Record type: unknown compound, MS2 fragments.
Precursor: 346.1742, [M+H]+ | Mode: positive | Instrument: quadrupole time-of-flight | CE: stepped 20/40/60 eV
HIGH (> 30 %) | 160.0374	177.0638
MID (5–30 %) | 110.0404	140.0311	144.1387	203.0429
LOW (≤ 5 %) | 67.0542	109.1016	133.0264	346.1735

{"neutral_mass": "345.1664", "precursor_ion": "C16H23F3N3O2+", "fragments": "177.0638 C7H8F3N2+, 160.0374 C7H5F3N+, 144.1387 C8H18NO+, 140.0311 C7H4F2N+, 110.0404 C6H5FN+", "formula": "C16H22F3N3O2", "rdbe": "6", "groups": "alcohol; urea; pyridine; trifluoromethyl", "smiles": "O=C(NCc1cccc(C(F)(F)F)n1)NC(CO)C1CCCCC1"}
